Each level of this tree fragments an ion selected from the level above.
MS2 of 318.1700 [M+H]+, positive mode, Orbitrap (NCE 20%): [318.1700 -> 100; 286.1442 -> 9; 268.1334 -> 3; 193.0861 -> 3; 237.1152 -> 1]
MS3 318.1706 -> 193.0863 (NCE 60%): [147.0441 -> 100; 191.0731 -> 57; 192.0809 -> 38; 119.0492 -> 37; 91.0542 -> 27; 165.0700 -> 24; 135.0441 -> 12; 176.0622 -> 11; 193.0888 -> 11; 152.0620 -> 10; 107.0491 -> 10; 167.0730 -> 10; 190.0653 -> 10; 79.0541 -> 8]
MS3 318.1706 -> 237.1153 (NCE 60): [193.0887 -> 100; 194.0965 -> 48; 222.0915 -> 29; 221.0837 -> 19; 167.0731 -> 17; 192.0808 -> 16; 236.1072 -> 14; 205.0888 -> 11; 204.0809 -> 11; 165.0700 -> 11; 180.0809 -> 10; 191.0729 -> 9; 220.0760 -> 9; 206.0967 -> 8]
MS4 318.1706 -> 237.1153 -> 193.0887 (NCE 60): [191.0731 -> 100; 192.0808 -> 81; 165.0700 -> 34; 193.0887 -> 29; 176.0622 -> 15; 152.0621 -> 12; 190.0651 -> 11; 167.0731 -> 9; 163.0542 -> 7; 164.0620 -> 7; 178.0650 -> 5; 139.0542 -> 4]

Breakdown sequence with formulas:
C18H24NO4+ -(C7H11NO)-> C11H13O3+
C18H24NO4+ -(C2H9O3)-> C16H15NO+ -(C2H4O)-> C14H11N+
{"formula": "C18H23NO4", "class": "Organoheterocyclic compounds > Quinolines and derivatives > Benzoquinolines", "smiles": "COc1cc2c(cc1OC)C1C(O)C(OC)C=C3CCN(C2)C31", "name": "Galanthine"}
